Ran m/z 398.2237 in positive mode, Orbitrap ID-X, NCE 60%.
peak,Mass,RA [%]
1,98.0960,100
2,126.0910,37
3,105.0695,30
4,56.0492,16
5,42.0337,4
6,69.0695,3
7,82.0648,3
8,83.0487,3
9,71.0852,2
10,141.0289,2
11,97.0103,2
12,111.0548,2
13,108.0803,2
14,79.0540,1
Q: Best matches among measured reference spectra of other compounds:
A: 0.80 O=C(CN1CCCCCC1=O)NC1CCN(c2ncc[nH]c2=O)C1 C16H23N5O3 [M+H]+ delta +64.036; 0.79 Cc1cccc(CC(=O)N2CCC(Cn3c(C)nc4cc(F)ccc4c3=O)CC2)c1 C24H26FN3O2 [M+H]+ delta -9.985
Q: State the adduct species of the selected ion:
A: [M+H]+
Q: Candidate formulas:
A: C23H28FN3O2 (-0.3 ppm), C17H36ClN3O3S (-0.4 ppm), C15H32FN5O4S (+1.3 ppm), C25H32ClNO (-2.1 ppm), C19H37Cl2NO3 (+3.5 ppm); 29 CHNOPSFCl formulas within 5 ppm
Q: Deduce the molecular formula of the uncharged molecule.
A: C23H28FN3O2
Q: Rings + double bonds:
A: 11
Q: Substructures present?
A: amide; urea; benzene ring; piperidine; aryl fluoride
Q: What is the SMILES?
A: Cc1ccc(CNC(=O)C2(C)CCN(C(=O)Nc3ccc(C)c(F)c3)CC2)cc1
Q: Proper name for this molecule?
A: N1-(3-FLUORO-4-METHYLPHENYL)-4-METHYL-N4-[(4-METHYLPHENYL)METHYL]PIPERIDINE-1,4-DICARBOXAMIDE
